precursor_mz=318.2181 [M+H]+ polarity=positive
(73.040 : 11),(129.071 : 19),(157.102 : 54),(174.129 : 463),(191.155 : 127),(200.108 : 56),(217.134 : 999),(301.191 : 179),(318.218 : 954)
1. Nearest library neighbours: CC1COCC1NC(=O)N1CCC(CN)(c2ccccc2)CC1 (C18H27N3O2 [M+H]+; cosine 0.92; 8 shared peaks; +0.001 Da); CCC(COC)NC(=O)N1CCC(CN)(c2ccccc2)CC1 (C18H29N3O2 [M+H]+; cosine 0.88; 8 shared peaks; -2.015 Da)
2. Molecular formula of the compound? C18H27N3O2
3. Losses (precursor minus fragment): H3N (ammonia) to 301.191
4. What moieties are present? primary amine, urea, benzene ring, piperidine
5. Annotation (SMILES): NCC1(c2ccccc2)CCN(C(=O)NC2CCCOC2)CC1
6. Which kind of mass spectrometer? Bruker timsTOF Pro 2
7. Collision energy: 20 eV
8. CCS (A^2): 178.1
